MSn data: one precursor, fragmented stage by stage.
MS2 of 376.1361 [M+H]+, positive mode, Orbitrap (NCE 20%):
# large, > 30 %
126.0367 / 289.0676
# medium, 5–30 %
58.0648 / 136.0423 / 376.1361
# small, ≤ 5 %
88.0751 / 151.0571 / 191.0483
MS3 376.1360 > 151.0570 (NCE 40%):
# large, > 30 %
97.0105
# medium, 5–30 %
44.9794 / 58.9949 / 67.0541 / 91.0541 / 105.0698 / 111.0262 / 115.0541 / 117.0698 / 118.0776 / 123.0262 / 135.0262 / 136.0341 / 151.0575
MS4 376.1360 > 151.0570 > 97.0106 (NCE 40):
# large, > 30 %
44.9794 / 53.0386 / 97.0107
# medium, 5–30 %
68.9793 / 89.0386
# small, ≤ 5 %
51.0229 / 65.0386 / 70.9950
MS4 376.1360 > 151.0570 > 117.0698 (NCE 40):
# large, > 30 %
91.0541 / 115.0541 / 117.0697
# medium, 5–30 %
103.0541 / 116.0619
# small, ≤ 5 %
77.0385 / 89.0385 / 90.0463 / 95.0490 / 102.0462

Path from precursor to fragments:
C15H26N3O4S2+ -(C6H15N3O4S)-> C9H11S+ -(C4H6)-> C5H5S+
C15H26N3O4S2+ -(C6H15N3O4S)-> C9H11S+ -(H2S)-> C9H9+
What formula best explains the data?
C15H25N3O4S2
Proposed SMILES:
CC(C)(NS(C)(=O)=O)C(=O)NCC(c1cccs1)N1CCOCC1
